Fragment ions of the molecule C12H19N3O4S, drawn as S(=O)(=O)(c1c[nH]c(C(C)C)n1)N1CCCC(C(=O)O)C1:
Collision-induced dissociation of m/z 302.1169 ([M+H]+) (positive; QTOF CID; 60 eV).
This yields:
[(65.0394, 7%)(C5H5+) (67.0296, 17%)(C3H3N2+) (67.0418, 11%)(C4H5N+) (67.0544, 7%)(C5H7+) (68.0494, 20%)(C4H6N+) (69.0706, 8%)(C5H9+) (70.0657, 76%)(C4H8N+) (80.0500, 16%)(C5H6N+) (82.0293, 7%)(C4H4NO+) (82.0656, 64%)(C5H8N+) (84.0812, 100%)(C5H10N+) (92.0498, 6%)(C6H6N+) (94.0531, 18%)(C5H6N2+) (102.0374, 14%)(C4H8NS+) (109.0758, 25%)(C6H9N2+) (110.0845, 19%)(C6H10N2+) (111.0930, 4%)(C6H11N2+) (112.0765, 62%)(C6H10NO+) (129.0488, 14%)(C5H9N2S+) (173.0390, 19%)(C6H9N2O2S+)]
CCS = 165.4
